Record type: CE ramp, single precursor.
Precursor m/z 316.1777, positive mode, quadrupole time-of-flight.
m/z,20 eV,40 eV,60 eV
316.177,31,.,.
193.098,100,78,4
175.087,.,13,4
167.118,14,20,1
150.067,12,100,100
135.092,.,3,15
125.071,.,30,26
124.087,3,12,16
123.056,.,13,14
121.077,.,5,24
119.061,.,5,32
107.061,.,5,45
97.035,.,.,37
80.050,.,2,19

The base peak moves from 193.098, C10H13N2O2+, at the lowest energy to 150.067, C7H8N3O+, at the highest.
ADDUCT: [M+H]+
FRAGMENTS: 193.098 C10H13N2O2+, 175.087 C10H11N2O+, 167.118 C9H15N2O+, 150.067 C7H8N3O+, 135.092 C8H11N2+, 125.071 C6H9N2O+, 124.087 C6H10N3+, 123.056 C6H7N2O+
FORMULA: C16H21N5O2
SMILES: CCn1ccnc1C1OCCC1C(=O)Nc1cc(C)c(C)nn1
